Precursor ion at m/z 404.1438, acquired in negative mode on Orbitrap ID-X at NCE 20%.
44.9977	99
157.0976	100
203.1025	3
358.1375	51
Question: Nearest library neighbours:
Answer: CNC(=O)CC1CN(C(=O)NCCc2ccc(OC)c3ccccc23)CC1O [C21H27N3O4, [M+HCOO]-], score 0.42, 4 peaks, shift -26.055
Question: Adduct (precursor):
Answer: [M+HCOO]-
Question: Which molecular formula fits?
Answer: C16H20F3N3O3
Question: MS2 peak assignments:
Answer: 358.1375 C16H19F3N3O3-; 157.0976 C7H13N2O2-
Question: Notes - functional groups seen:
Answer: amide; alcohol; urea; benzene ring; pyrrolidine; trifluoromethyl
Question: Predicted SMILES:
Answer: CNC(=O)CC1CN(C(=O)NCc2cccc(C(F)(F)F)c2)CC1O
